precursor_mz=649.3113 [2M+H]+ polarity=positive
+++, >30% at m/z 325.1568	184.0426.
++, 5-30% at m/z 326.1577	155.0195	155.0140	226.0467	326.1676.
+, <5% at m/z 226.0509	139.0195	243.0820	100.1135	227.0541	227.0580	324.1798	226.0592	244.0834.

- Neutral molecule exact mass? 324.1508
- Give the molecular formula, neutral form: C16H24N2O3S
- Identify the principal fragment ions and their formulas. 325.1568 C16H25N2O3S+; 184.0426 C8H10NO2S+; 100.1135 C6H14N+
- Which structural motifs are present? amide; sulfonamide; benzene ring
- In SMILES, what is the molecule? Cc1ccc(S(=O)(=O)NCCC(=O)NC2CCCCC2)cc1
- Which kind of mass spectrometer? Bruker timsTOF Pro 2
- Which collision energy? 20/40/60 eV combined
